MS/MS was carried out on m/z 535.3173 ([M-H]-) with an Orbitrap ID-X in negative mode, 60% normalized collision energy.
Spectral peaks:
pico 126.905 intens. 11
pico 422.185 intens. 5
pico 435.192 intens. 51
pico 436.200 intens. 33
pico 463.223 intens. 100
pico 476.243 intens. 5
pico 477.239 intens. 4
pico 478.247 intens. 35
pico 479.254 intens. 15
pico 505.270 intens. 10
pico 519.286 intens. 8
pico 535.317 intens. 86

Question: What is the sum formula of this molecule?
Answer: C33H40N6O
Question: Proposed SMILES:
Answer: CN1CCN(c2ccc3nc(-c4ccc5nc(-c6cc(C(C)(C)C)c(O)c(C(C)(C)C)c6)[nH]c5c4)[nH]c3c2)CC1
